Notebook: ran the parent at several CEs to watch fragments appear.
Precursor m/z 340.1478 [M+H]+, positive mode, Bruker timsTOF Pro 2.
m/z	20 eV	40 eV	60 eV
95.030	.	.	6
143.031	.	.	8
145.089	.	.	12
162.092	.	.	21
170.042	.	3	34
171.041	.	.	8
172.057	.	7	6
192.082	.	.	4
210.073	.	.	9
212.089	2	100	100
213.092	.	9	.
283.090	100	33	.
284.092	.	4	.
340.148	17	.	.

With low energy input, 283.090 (C13H13F2N2O3+) is the prominent product ion; with high energy input, 212.089 (C11H12F2NO+) is.
{"formula": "C16H19F2N3O3", "smiles": "C1(NC(=O)N2CCC2)CCCN(c2ccc(OC(F)F)cc2)C1=O"}
